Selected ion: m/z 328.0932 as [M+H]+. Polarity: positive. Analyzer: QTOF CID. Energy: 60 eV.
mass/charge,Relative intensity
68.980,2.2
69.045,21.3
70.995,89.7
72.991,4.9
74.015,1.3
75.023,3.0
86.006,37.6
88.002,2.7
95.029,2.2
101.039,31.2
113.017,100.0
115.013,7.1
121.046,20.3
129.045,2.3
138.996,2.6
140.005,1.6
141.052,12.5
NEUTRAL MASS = 327.0853
PRECURSOR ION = C14H16F2N3O2S+
FORMULA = C14H15F2N3O2S
RDBE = 8
SMILES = COCc1csc(NC(=O)NCCc2cc(F)ccc2F)n1
